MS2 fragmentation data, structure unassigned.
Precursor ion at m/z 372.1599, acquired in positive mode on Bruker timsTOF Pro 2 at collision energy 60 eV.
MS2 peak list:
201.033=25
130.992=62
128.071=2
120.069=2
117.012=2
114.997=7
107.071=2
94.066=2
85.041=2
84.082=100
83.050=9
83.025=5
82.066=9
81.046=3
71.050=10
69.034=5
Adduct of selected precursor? [M+H]+. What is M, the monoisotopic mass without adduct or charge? 371.1515. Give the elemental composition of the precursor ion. C16H26N3O5S+. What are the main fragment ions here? 201.033 C7H9N2O3S+, 130.992 C3H3N2O2S+, 84.082 C5H10N+. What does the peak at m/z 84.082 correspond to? C5H10N+. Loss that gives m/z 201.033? C9H17NO2. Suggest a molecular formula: C16H25N3O5S. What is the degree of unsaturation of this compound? 6. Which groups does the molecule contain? sulfonamide, morpholine, pyrazole. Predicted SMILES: c1nn(C2CCOC2)cc1S(=O)(=O)N1CC(C)(C)OC2(CCOC2)C1.
